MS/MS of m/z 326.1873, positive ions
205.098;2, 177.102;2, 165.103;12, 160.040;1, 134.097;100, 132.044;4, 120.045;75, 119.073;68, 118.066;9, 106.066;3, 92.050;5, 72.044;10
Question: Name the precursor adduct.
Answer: [M+H]+
Question: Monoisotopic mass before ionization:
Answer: 325.1790
Question: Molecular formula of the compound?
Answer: C19H23N3O2
Question: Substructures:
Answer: amide, aniline nitrogen, benzene ring
Question: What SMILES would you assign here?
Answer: CCc1ccccc1NCC(=O)Nc1ccc(C(=O)N(C)C)cc1
Question: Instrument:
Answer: Bruker timsTOF Pro 2
Question: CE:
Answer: 40 eV
Question: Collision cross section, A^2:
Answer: 191.0
